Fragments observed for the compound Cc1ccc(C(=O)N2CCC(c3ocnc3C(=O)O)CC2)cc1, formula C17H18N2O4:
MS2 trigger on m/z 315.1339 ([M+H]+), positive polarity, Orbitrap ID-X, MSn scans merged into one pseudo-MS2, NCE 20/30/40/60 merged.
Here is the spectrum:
91.0541 / 100 C7H7+
119.0490 / 96 C8H7O+
65.0385 / 72 C5H5+
109.0646 / 25
271.1441 / 17 C16H19N2O2+
119.0599 / 14 C7H7N2+
243.1491 / 13 C15H19N2O+
315.1338 / 5 C17H19N2O4+
253.1334 / 4 C16H17N2O+
81.0697 / 4
63.0229 / 3 C5H3+
41.0386 / 3 C3H5+
51.0229 / 2 C4H3+
